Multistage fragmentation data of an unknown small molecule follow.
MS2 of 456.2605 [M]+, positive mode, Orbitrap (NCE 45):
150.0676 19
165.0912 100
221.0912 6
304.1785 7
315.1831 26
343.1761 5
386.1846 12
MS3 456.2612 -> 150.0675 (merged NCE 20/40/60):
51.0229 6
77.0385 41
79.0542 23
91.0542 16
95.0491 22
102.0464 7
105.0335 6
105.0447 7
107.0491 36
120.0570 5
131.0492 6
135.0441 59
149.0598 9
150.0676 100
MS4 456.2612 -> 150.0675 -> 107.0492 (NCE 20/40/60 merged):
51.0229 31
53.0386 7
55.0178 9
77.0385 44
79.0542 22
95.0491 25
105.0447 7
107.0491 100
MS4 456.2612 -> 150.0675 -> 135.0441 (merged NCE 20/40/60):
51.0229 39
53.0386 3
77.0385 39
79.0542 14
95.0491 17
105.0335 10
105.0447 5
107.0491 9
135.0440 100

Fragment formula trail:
C24H34N5O4+ -(C15H24N5O2)-> C9H10O2+ -(C2H3O)-> C7H7O+
C24H34N5O4+ -(C15H24N5O2)-> C9H10O2+ -(CH3)-> C8H7O2+
Elemental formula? C24H34N5O4+. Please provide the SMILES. COc1ccc(CC[N+]2=C3N=C4C(C(=O)N(CCC(C)C)C(=O)N4C)N3CCC2)cc1OC.
